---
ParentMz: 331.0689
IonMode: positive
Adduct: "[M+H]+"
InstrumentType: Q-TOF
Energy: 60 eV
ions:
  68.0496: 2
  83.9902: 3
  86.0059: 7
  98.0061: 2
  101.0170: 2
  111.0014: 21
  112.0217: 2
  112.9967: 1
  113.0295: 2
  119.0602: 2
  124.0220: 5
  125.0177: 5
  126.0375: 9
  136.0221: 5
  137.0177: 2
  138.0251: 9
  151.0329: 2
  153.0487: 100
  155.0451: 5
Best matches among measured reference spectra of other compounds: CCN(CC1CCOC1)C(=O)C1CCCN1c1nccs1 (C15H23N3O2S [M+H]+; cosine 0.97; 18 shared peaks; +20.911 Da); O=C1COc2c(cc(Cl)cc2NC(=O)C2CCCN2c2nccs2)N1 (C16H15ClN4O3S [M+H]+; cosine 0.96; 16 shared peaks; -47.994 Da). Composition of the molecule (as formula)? C15H14N4OS2. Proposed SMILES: O=C(Nc1nc2ccccc2s1)C1CCCN1c1nccs1.
